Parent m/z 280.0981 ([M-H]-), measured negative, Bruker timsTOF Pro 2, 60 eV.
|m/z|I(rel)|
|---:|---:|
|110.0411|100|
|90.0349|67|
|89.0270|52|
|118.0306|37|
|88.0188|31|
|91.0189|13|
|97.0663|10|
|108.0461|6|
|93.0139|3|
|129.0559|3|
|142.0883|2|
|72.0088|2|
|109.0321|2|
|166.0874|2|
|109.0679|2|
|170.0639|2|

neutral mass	281.1063
precursor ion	C14H15FNO4-
fragments	110.0411 C6H5FN-; 91.0189 C6H3O-; 90.0349 C6H4N-; 89.0270 C6H3N-; 88.0188 C6H2N-
formula	C14H16FNO4
groups	carboxylic acid, amide, benzene ring, aryl fluoride
smiles	CC1CC(C)C(C(=O)Nc2cc(C(=O)O)ccc2F)O1
